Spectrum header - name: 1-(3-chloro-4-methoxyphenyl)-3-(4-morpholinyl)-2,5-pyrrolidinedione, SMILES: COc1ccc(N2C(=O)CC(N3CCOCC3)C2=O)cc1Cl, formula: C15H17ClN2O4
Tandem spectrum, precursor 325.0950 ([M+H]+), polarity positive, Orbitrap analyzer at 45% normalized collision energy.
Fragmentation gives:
strong (>30%): 114.0910 [C6H12NO+] 140.0703 [C7H10NO2+]
medium (5-30%): 55.0176 [C3H3O+] 70.0648 [C4H8N+] 72.0440 [C3H6NO+] 86.0596 [C4H8NO+] 88.0753 [C4H10NO+] 98.0596 [C5H8NO+] 126.0546 [C6H8NO2+] 156.0207 [C7H7ClNO+] 168.0208 [C8H7ClNO+] 184.0158 [C8H7ClNO2+] 196.0158 [C9H7ClNO2+] 210.0314 [C10H9ClNO2+] 238.0265 [C11H9ClNO3+] 239.0581 [C11H12ClN2O2+] 283.0846 [C13H16ClN2O3+] 297.1004 [C14H18ClN2O3+]
weak (<5%): 94.0647 [C6H8N+] 325.0950 [C15H18ClN2O4+]
